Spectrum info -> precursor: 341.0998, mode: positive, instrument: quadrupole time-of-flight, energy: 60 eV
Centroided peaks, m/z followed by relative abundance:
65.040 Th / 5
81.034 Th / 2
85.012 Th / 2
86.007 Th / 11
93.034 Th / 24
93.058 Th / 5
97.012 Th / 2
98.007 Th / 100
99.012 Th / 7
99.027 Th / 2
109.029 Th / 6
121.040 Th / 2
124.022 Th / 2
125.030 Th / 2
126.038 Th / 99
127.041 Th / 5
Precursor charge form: [M+H]+. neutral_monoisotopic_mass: 340.0915. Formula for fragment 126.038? C6H8NS+. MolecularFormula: C15H20N2O3S2. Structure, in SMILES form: c1cc(S(=O)(=O)NC(CC)c2nccs2)ccc1OC(C)C.
